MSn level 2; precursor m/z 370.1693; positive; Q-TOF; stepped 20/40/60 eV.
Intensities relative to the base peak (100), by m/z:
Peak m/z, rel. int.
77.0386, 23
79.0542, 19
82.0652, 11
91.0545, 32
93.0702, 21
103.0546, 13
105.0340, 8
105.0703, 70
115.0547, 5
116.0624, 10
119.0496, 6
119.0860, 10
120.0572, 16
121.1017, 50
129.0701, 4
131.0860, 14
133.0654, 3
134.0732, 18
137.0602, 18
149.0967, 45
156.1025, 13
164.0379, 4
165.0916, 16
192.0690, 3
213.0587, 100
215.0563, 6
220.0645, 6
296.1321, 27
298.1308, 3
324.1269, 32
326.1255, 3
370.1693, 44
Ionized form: [M+H]+. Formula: C18H27NO5S. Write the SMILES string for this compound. CCOC(=O)C1CCN(S(=O)(=O)c2ccc(OCC)c(C)c2C)CC1. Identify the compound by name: ethyl 1-(4-ethoxy-2,3-dimethylbenzenesulfonyl)piperidine-4-carboxylate.
